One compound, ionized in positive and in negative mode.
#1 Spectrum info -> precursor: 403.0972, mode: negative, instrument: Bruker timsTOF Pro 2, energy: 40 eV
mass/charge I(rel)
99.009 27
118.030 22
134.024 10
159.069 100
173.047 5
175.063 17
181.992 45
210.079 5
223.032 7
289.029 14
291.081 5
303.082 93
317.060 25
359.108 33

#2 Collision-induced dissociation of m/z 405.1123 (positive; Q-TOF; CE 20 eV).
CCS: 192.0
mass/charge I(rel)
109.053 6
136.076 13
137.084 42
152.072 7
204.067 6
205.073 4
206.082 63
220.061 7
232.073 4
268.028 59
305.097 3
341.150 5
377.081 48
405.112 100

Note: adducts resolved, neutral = 404.1045 from 403.0972 as [M-H]-; 404.1050 from 405.1123 as [M+H]+.
1. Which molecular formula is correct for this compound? C19H20N2O6S
2. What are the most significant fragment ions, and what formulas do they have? from the [M-H]- precursor, 359.108 C18H19N2O4S-, 303.082 C15H15N2O3S-, 181.992 C7H4NO3S-, 159.069 C10H9NO-, 99.009 C4H3O3-
3. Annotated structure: O=C(O)C1CC(=O)N(c2ccc(S(=O)(=O)Nc3cccc(OCC)c3)cc2)C1
